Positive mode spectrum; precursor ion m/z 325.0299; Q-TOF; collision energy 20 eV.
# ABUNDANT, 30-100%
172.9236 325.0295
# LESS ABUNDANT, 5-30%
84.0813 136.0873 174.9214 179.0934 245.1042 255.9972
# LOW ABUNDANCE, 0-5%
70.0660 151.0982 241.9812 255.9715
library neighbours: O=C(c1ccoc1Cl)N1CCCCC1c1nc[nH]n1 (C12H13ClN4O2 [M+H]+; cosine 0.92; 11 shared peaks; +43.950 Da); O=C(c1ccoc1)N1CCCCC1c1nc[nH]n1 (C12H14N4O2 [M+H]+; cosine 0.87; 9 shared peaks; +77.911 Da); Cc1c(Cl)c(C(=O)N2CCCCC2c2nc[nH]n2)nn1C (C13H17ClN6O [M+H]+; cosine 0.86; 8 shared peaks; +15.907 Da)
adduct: [M+H]+
neutral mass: 324.0222
formula: C12H13BrN4O2
fragments: 179.0934 C8H11N4O+, 172.9236 C5H2BrO2+, 136.0873 C7H10N3+
smiles: O=C(c1ccoc1Br)N1CCCCC1c1nc[nH]n1
